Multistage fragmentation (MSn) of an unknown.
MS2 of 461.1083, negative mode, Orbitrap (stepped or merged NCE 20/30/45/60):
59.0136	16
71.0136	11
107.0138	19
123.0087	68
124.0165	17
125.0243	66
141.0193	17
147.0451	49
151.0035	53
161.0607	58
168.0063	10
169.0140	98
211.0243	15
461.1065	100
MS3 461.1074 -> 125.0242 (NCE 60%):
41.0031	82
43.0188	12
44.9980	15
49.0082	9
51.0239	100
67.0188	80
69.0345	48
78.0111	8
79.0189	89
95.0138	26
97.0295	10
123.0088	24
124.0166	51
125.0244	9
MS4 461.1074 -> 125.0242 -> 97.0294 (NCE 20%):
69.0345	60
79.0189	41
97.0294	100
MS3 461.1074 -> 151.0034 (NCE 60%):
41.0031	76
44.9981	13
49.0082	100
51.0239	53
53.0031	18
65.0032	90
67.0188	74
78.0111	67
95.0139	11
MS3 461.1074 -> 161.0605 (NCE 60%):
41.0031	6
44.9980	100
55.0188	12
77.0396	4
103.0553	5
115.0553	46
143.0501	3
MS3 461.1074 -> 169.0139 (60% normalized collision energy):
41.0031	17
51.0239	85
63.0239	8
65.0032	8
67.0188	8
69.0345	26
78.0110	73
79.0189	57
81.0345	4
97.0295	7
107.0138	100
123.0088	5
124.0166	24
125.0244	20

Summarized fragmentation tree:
C22H21O11- -(C16H16O8)-> C6H5O3- -(CO)-> C5H5O2-
C22H21O11- -(C15H18O7)-> C7H3O4-
C22H21O11- -(C12H12O9)-> C10H9O2-
C22H21O11- -(C15H16O6)-> C7H5O5-
- Precursor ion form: [M-H]-
- Which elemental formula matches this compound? C22H22O11
- Molecule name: 1-O-Galloyl-6-O-cinnamoylglucose
- SMILES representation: O=C(C=Cc1ccccc1)OCC1OC(OC(=O)c2cc(O)c(O)c(O)c2)C(O)C(O)C1O
